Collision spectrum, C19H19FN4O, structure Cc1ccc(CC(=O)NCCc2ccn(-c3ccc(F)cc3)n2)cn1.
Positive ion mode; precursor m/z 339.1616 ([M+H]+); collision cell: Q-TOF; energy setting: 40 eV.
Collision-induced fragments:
77.039	35	C6H5+
79.055	31	C6H7+
106.066	357
122.041	23
134.061	407	C8H8NO+
136.057	28
162.072	33
189.083	999	C11H10FN2+
206.109	56	C11H13FN3+
Ion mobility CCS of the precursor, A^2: 174.2
